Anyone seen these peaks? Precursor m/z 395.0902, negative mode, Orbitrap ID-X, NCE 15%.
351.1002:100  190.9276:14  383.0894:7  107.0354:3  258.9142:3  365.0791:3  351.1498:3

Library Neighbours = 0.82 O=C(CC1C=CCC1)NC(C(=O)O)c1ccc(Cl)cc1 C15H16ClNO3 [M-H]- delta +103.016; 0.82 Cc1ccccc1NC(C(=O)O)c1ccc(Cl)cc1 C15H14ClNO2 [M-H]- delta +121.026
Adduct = [M-H]-
Candidate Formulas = C18H21FN2O3S2 (-0.7 ppm), C16H21ClF3N2O2P (-1.6 ppm), C20H17ClN4O3 (-3.6 ppm); 101 CHNOPSFCl formulas within 5 ppm
Formula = C20H17ClN4O3
Smiles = COc1ccc2c(c1)C(c1ccc(Cl)cc1)=NC(CC(=O)O)c1nnc(C)n1-2
Name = I-BET762 carboxylic acid
